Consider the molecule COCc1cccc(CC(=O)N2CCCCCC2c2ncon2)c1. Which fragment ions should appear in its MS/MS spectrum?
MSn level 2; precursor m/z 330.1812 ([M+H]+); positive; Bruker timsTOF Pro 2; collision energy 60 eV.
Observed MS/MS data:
mass  rel. int. (%)  ion
105.0707  100  C8H9+
98.0972  80  C6H12N+
96.0816  70  C6H10N+
77.0390  45  C6H5+
79.0548  45  C6H7+
103.0549  38  C8H7+
94.0659  13  C6H8N+
81.0575  6  C5H7N+
81.0700  6  C6H9+
117.0570  5  C8H7N+
116.0496  5  C8H6N+
166.0980  5  C8H12N3O+
68.0499  5  C4H6N+
80.0497  4  C5H6N+
69.0707  3  C5H9+
67.0552  3  C5H7+
138.1034  3  C7H12N3+
131.0500  2  C9H7O+
111.0921  2  C6H11N2+
121.0769  2  C7H9N2+
